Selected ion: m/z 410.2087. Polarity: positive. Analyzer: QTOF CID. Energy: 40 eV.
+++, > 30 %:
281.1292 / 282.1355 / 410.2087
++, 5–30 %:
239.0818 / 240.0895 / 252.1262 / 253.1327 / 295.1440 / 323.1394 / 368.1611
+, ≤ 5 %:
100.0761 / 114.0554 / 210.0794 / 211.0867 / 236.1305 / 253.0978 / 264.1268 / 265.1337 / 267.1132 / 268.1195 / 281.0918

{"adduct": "[M+H]+", "formula": "C23H27N3O4", "smiles": "CCCn1c(-c2ccc(OCC(=O)N3CCOCC3)c(OC)c2)nc2ccccc21"}
